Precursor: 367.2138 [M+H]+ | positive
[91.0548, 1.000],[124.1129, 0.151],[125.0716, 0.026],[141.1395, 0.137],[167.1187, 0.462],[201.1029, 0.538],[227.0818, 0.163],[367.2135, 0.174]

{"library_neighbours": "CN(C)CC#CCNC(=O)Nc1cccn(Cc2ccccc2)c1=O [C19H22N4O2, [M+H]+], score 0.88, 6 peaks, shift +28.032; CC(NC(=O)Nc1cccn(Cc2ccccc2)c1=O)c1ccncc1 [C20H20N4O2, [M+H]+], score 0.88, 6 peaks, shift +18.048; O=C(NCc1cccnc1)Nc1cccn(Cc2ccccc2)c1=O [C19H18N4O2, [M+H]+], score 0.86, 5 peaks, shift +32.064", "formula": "C21H26N4O2", "fragments": "227.0818 C13H11N2O2+; 201.1029 C12H13N2O+; 167.1187 C9H15N2O+; 124.1129 C8H14N+; 91.0548 C7H7+", "smiles": "O=C(Nc1cccn(Cc2ccccc2)c1=O)NC1CCN(C2CC2)CC1", "instrument": "Bruker timsTOF Pro 2", "collision_energy": "20/40/60 eV combined", "ccs": "191.9"}
